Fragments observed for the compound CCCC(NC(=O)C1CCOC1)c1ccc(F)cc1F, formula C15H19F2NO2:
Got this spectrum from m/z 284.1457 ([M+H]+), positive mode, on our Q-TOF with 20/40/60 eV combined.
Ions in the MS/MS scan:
# abundant
127.036
# less abundant
169.083
# low abundance
99.045, 101.021, 107.030, 116.071
Collision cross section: 165.2
